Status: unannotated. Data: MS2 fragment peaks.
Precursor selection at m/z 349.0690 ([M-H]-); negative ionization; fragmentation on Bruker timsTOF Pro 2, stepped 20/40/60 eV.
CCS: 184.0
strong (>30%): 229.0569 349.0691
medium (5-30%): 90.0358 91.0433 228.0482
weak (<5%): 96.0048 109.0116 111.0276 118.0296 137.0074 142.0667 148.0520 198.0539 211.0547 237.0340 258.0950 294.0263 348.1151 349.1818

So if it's [M-H]-, the molecule itself is 349.0690 + 1.0073 = 350.0763 Da.
Formula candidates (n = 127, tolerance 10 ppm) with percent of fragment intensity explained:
C14H12F2N6OS +0.4 ppm, 96%
C16H18N2O3S2 +1.1 ppm, 99%
C16H16ClFN4S -1.6 ppm, 99%
C12H14F3N4O3P +2.0 ppm, 95%
C11H13F3N6O2S -2.9 ppm, 96%
Tie-break: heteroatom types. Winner C16H18N2O3S2 (+1.1 ppm, RDBE 9); runner-up C16H16ClFN4S needs more element kinds.
Annotated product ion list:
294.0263 C13H12NO3S2-, loss of C3H5N
229.0569 C13H11NOS-, loss of C3H6NO2S
228.0482 C13H10NOS-, loss of C3H7NO2S
211.0547 C9H11N2O2S-, loss of C7H6OS
111.0276 C6H7S-, loss of C10H10N2O3S
91.0433 C6H5N-, loss of C10H12NO3S2
90.0358 C6H4N-, loss of C10H13NO3S2
Possible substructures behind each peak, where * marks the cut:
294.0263 *S(=O)(=O)c1cccc(NC(=O)CCc2ccsc2)c1
229.0569 *c1cccc(NC(=O)CCc2ccsc2)c1
228.0482 *c1cccc(NC(=O)CCc2ccsc2)c1
211.0547 *Nc1cccc(S(=O)(=O)NC2CC2)c1
Top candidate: N-[3-(cyclopropylsulfamoyl)phenyl]-3-(thiophen-3-yl)propanamide, C16H18N2O3S2, SMILES O=C(CCc1ccsc1)Nc1cccc(S(=O)(=O)NC2CC2)c1
